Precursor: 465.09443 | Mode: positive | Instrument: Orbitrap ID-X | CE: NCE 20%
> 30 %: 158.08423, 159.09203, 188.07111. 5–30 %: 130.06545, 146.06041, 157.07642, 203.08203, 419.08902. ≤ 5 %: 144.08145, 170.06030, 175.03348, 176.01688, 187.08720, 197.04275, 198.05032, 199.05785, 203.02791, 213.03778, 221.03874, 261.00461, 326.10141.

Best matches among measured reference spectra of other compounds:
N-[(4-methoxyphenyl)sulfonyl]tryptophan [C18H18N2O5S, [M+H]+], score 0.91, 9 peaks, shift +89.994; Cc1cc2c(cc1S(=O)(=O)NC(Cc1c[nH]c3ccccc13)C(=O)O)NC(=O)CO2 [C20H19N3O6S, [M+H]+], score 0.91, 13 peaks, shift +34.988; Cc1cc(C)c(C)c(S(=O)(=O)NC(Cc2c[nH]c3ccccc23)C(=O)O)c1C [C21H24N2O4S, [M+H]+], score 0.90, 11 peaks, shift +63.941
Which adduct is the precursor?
[M+H]+
Candidate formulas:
C17H22Cl2N4O7 (+1.3 ppm), C24H20N2O4S2 (+1.5 ppm), C25H8N10O (-2.4 ppm), C21H19ClF2N4O2S (-3.0 ppm), C20H17F5O7 (-4.9 ppm); 210 CHNOPSFCl formulas within 5 ppm
Suggest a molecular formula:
C24H20N2O4S2
Molecule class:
Amino acids, peptides, and analogues
Structure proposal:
c1cccc2[nH]cc(CC(NS(=O)(=O)c3ccc(C#Cc4ccc(C)cc4)s3)C(=O)O)c12
